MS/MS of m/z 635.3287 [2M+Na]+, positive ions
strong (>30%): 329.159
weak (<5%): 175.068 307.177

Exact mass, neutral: 306.1692. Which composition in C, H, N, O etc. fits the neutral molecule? C15H22N4O3. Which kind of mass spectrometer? Bruker timsTOF Pro 2. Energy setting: 40 eV. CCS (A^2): 246.8.
